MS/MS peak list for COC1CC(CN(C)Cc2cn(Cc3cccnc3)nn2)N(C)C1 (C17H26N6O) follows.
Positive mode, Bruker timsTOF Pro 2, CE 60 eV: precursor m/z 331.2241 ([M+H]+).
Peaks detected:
+++ (over 30%): 128.107 [C7H14NO+], 96.081 [C6H10N+], 94.066 [C6H8N+], 81.057 [C5H7N+] | ++ (5 to 30%): 82.065 [C5H8N+], 80.050 [C5H6N+], 84.081 [C5H10N+], 114.091 [C6H12NO+], 100.076 [C5H10NO+], 85.065 [C5H9O+], 113.084 [C4H9N4+], 79.054 [C6H7+]
